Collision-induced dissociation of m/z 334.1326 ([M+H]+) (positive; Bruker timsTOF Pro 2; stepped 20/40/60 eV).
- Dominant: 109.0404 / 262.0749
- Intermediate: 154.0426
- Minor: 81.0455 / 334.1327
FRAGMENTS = 262.0749 C13H13ClN3O+, 154.0426 C8H9ClN+, 109.0404 C5H5N2O+
FORMULA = C17H20ClN3O2
SMILES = Cc1[nH]cnc1C(=O)N1CC(c2cccc(Cl)c2)OCC1(C)C
